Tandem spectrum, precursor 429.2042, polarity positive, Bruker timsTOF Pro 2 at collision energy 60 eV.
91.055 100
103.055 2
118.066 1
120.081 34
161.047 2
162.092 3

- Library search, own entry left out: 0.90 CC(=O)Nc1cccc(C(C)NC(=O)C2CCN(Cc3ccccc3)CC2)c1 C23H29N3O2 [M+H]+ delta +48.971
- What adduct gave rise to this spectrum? [M+H]+
- Formula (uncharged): C24H24N6O2
- Fragment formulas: 120.081 C8H10N+, 91.055 C7H7+
- Which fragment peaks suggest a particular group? 91.055 = benzyl/tropylium
- What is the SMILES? c1c(NC(C)=O)cccc1C(C)N(Cc1ccccc1)C(=O)c1nc2nccc(C)n2n1
